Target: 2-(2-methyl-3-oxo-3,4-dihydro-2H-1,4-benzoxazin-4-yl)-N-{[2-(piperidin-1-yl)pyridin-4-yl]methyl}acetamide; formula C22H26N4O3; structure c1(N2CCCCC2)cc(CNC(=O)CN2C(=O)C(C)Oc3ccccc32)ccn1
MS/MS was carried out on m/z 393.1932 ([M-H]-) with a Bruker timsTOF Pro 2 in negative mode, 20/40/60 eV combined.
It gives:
m/z 93.0348[4] C6H5O-, 107.0379[3], 108.0461[10] C6H6NO-, 118.0295[15] C7H4NO-, 120.0459[19] C7H6NO-, 130.0663[13] C9H8N-, 134.0238[3] C7H4NO2-, 134.0616[11] C8H8NO-, 144.0455[9] C9H6NO-, 148.0404[4] C8H6NO2-, 148.0762[2] C9H10NO-, 162.0568[65] C9H8NO2-, 202.0518[2] C11H8NO3-, 244.1452[7], 365.1995[18] C21H25N4O2-, 393.1934[100] C22H25N4O3-
